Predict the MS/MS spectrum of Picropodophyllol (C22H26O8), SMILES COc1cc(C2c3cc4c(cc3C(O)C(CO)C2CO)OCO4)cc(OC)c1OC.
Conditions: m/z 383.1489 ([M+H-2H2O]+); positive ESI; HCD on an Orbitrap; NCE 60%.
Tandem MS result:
(129.0694 1.00) / (166.0621 0.96) (C9H10O3+) / (261.0909 0.61) (C18H13O2+) / (263.0703 0.96) (C17H11O3+) / (275.0703 0.95) (C18H11O3+) / (276.0782 0.75) (C18H12O3+) / (291.0649 0.69) (C18H11O4+) / (319.0968 0.75) (C20H15O4+)
